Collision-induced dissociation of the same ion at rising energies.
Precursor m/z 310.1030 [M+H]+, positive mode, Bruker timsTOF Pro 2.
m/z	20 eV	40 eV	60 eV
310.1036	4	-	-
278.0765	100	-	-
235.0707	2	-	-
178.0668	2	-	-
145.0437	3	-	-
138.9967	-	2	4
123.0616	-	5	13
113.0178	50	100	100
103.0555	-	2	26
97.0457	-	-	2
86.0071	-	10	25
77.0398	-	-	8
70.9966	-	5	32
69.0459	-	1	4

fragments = 278.0765 C13H13FN3OS+; 123.0616 C8H8F+
formula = C14H16FN3O2S
smiles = COCc1csc(NC(=O)NCCc2ccccc2F)n1
